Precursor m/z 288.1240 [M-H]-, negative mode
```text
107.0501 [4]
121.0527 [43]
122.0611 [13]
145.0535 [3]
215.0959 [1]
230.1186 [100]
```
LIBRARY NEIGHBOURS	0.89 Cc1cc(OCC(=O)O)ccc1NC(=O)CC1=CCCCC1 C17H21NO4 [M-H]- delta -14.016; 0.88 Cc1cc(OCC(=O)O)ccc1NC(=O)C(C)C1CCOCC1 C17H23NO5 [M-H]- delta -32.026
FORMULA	C16H19NO4
FRAGMENTS	230.1186 C14H16NO2-; 122.0611 C7H8NO-; 107.0501 C7H7O-
RDBE	8
SMILES	Cc1cc(OCC(=O)O)ccc1NC(=O)CC1C=CCC1
INSTRUMENT	Bruker timsTOF Pro 2
COLLISION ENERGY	40 eV
CCS	196.7
